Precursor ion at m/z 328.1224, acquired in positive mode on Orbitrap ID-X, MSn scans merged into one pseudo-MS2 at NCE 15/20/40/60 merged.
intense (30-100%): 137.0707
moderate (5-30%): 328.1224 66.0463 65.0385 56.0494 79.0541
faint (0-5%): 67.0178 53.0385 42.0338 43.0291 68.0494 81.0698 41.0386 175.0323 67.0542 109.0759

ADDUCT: [M+H]+
NEUTRAL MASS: 327.1154
FORMULA: C16H17N5OS
FRAGMENTS: 137.0707 C7H9N2O+, 42.0338 C2H4N+
SMILES: Cc1nn(C)c(C)c1C(=O)NCc1nccnc1-c1ccsc1
